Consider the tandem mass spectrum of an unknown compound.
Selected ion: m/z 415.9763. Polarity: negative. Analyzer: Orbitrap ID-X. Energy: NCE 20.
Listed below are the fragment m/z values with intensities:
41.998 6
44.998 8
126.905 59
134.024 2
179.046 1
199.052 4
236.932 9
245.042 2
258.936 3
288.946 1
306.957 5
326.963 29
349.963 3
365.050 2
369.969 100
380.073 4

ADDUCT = [M+HCOO]-
FORMULA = C9H11FIN3O4
CLASS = Pyrimidine nucleosides / Pyrimidine 2-deoxyribonucleosides
GROUPS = alcohol; pyrimidine
SMILES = Nc1nc(=O)n(C2OC(CO)C(O)C2F)cc1I
NAME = Fiacitabine
